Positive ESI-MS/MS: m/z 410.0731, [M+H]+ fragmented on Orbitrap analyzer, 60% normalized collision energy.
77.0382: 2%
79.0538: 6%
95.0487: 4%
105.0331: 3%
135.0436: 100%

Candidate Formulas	C18H19NO6S2 (+1.1 ppm), C14H20Cl2F3NO5 (-3.0 ppm), C11H13F6N5O3S (+3.7 ppm), C15H18ClF2N3O4S (-4.0 ppm); 113 CHNOPSFCl formulas within 5 ppm
Formula	C18H19NO6S2
Fragments	135.0436 C8H7O2+, 95.0487 C6H7O+, 79.0538 C6H7+
Diagnostic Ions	135.0436 = methylenedioxybenzyl or methoxybenzoyl; 77.0382 = phenyl
Smiles	O=S1(=O)CC(NCc2ccc3c(c2)OCO3)C(S(=O)(=O)c2ccccc2)C1
